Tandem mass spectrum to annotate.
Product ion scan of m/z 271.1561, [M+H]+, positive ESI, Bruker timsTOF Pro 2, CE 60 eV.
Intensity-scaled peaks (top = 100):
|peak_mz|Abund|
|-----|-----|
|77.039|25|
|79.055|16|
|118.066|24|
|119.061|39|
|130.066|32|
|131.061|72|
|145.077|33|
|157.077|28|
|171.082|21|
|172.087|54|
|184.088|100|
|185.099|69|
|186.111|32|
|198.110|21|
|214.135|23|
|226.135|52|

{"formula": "C15H18N4O", "smiles": "c1(-c2ccc(NC(=O)CN)cc2)ncc2n1CCCC2"}
